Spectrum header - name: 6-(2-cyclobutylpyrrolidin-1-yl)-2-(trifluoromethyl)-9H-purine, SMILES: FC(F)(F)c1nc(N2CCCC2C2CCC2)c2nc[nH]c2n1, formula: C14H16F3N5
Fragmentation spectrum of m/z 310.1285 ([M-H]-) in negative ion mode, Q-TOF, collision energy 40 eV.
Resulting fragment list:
117.0205 : 3 "C5HN4-"
132.0319 : 3 "C5H2N5-"
186.0166 : 4
201.0273 : 19
202.0349 : 15 "C6H3F3N5-"
214.0381 : 5
226.0344 : 4 "C8H3F3N5-"
227.0408 : 2
241.0575 : 3
252.0504 : 2 "C10H5F3N5-"
254.0656 : 3 "C10H7F3N5-"
282.0972 : 100 "C12H11F3N5-"
310.1296 : 28 "C14H15F3N5-"
Collision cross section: 167.8
